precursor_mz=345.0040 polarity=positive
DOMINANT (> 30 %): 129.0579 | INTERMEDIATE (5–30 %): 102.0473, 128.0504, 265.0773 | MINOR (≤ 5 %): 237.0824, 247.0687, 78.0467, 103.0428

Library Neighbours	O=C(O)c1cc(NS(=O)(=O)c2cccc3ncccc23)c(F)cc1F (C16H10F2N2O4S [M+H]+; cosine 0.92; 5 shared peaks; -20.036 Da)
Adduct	[M+H]+
Neutral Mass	343.9961
Formula	C16H10BrFN2O
Neutral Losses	BrH (hydrogen bromide) to 265.0773
Rdbe	12
Smiles	O=C(Nc1cc(F)ccc1Br)c1ccc2ncccc2c1
Instrument	Bruker timsTOF Pro 2
Collision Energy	60 eV
Ccs	174.0
